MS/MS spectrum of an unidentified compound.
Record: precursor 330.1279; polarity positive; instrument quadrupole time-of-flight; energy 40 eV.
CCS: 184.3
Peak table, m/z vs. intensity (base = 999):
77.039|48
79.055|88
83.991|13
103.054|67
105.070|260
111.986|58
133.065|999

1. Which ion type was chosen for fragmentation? [M+H]+
2. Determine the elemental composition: C17H19N3O2S
3. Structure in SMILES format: CCc1ccc(C(=O)N2CCN(C(=O)c3cncs3)CC2)cc1
